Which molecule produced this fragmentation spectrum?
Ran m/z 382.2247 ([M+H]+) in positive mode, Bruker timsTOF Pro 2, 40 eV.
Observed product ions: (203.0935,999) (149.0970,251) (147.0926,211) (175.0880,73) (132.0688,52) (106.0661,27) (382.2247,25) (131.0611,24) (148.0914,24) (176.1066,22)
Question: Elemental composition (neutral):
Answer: C21H27N5O2
Question: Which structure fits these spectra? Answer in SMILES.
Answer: COc1c(C)cc(CN(C)C(=O)c2cc(-c3c(C)nn(C)c3C)n[nH]2)cc1C
